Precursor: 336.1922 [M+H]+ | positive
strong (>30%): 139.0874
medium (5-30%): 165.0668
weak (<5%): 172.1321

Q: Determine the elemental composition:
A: C17H25N3O4
Q: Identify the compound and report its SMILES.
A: CCn1cccc(NC(=O)NC2CCOC3(CCOCC3)C2)c1=O
Q: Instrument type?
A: Bruker timsTOF Pro 2
Q: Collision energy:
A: 20 eV
Q: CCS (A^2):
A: 187.6
